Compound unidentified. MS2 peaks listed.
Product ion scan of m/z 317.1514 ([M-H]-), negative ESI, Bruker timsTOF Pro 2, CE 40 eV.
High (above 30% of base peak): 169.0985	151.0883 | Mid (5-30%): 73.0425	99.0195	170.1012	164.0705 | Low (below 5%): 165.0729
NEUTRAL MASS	318.1580
PRECURSOR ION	C17H21N2O4-
FRAGMENTS	169.0985 C8H13N2O2-, 164.0705 C9H10NO2-, 151.0883 C8H11N2O-, 99.0195 C3H3N2O2-, 73.0425 C2H5N2O-
FORMULA	C17H22N2O4
RDBE	8
GROUPS	carboxylic acid; amide; lactam; benzene ring
SMILES	O=C(O)CC(NC(=O)CN1CCCCCC1=O)c1ccccc1
